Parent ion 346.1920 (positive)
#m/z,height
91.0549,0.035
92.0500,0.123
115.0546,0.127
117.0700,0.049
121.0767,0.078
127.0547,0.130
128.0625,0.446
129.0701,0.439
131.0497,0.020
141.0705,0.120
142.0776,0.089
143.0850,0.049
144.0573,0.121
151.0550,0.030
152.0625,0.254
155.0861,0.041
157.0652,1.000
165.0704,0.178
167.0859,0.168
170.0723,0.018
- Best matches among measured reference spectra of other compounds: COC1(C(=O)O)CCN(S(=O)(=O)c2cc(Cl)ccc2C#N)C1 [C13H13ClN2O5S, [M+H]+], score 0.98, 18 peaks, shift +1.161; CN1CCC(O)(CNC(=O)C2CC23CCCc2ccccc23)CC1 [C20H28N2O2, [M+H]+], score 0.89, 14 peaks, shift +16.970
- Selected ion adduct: [M+H]+
- Formula: C22H23N3O
- Assigned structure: C(=O)(C1CC12CCCc1ccccc12)N(CCC#N)Cc1ccccn1
- MS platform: Bruker timsTOF Pro 2
- Which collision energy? 60 eV
- CCS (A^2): 180.2
